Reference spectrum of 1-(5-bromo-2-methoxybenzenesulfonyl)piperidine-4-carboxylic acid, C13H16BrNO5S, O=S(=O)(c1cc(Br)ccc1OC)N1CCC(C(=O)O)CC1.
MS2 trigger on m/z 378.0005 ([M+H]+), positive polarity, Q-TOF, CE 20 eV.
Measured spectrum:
|peak|m/z (Th)|Relative intensity|
|---|---|---|
|1|82.0649|3|
|2|83.0741|2|
|3|98.0604|6|
|4|112.0750|4|
|5|126.0549|3|
|6|248.9211|11|
|7|277.9490|46|
|8|331.9951|100|
|9|359.9900|64|
|10|378.0006|45|
Collision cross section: 170.4
